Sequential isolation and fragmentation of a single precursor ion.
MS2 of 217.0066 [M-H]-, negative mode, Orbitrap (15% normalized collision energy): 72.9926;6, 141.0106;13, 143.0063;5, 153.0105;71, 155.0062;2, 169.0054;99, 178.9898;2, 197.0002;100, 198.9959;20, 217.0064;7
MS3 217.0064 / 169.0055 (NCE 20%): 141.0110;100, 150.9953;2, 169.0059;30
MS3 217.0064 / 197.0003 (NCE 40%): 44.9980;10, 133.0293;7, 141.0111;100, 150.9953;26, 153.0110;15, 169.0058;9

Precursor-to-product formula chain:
C9H7ClFO3-, minus CHFO gives C8H6ClO2-
C9H7ClFO3-, minus FH gives C9H6ClO3-
Elemental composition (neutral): C9H8ClFO3. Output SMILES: O=C(O)C(O)Cc1c(F)cccc1Cl.
